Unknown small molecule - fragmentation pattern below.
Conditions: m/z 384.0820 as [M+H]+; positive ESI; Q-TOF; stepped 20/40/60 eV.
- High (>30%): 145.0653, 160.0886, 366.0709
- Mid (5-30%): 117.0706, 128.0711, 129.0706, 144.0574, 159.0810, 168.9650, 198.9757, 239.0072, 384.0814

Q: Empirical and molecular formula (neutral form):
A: C17H22BrNO4
Q: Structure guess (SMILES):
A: COc1ccc(Br)cc1C1CCCN1C(=O)CC(C)CC(=O)O
